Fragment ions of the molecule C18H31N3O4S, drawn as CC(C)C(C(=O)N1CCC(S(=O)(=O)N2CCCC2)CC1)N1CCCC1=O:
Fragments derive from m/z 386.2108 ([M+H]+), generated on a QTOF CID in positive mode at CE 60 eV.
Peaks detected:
short: m/z 112.112 [C7H14N+]
medium: m/z 86.060 [C4H8NO+] / 98.060 [C5H8NO+] / 69.033 [C4H5O+] / 72.081 [C4H10N+]
tall: m/z 140.108 [C8H14NO+]
Collision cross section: 183.1
